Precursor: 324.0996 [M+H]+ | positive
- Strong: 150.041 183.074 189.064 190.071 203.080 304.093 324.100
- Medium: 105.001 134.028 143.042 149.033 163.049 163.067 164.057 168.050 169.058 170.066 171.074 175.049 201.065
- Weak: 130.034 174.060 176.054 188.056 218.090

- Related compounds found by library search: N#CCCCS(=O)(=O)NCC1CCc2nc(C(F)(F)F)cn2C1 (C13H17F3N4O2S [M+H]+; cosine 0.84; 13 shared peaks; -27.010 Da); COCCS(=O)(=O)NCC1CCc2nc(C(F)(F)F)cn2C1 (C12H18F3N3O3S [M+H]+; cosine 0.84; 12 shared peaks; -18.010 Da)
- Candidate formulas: C12H16F3N3O2S (+2.4 ppm), C11H21ClF3NO2S (-3.2 ppm), C11H18ClF4NO3 (+3.7 ppm), C9H14F5N3O4 (+5.8 ppm), C9H18Cl2F3N5 (+9.9 ppm); 63 CHNOPSFCl formulas within 10 ppm
- Assigned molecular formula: C12H16F3N3O2S
- Ion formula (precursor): C12H17F3N3O2S+
- Which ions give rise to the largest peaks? 304.093 C12H16F2N3O2S+; 203.080 C9H10F3N2+; 189.064 C8H8F3N2+
- SMILES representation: O=S(=O)(NCC1CCc2nc(C(F)(F)F)cn2C1)C1CC1
- Which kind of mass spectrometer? Bruker timsTOF Pro 2
- Which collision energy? 40 eV
- Collision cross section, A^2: 163.0
